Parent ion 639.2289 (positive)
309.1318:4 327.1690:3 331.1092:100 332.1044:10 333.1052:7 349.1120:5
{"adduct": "[2M+Na]+", "formula": "C15H20N2O3S", "instrument": "Bruker timsTOF Pro 2", "collision_energy": "20 eV", "ccs": "249.6"}
